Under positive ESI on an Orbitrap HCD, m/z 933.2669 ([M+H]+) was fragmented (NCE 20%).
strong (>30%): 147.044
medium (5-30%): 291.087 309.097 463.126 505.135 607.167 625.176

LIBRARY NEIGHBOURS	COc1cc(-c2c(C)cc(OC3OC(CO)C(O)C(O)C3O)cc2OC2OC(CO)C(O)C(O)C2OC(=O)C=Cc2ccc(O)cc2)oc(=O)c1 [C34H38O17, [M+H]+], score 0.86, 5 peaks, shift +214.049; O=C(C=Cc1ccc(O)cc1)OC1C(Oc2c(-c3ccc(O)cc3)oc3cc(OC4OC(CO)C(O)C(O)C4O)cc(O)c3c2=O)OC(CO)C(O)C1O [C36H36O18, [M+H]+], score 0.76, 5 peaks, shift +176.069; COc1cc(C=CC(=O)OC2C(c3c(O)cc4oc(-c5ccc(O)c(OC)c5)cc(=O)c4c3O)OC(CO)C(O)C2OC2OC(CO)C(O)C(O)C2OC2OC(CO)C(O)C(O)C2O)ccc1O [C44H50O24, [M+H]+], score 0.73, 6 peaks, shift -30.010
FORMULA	C43H48O23
PRECURSOR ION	C43H49O23+
FRAGMENTS	147.044 C9H7O2+
SMILES	c1(-c2ccc(O)c(OC)c2)cc(=O)c2c(O)c(C3OC(CO)C(O)C(OC4OC(CO)C(O)C(O)C4OC4OC(CO)C(O)C(O)C4O)C3OC(=O)C=Cc3ccc(O)cc3)c(O)cc2o1
